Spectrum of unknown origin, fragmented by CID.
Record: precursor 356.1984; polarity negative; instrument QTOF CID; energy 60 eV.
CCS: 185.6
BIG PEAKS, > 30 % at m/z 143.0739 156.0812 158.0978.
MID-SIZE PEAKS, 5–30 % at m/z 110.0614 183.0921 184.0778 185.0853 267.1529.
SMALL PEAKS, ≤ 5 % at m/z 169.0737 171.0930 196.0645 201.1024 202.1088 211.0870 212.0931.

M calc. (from [M-H]-): 356.1984 + 1.0073 = 357.2057 Da
Mass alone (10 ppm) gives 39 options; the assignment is C20H27N3O3, error +1.2 ppm, RDBE 9.
Fragment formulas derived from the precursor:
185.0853 C12H11NO-, loss of C8H15N2O2
158.0978 C11H12N-, loss of C9H14N2O3
156.0812 C11H10N-, loss of C9H16N2O3
143.0739 C10H9N-, loss of C10H17N2O3
110.0614 C6H8NO-, loss of C14H18N2O2
For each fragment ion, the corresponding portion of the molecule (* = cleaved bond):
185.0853 *C(=O)Cc1c[nH]c2c(CC)cccc12
158.0978 *Cc1c[nH]c2c(CC)cccc12
156.0812 *Cc1c[nH]c2c(CC)cccc12
143.0739 *c1c[nH]c2c(CC)cccc12
Result: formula C20H27N3O3, SMILES CCc1cccc2c(CC(=O)NC(CC(N)=O)C3CCOCC3)c[nH]c12
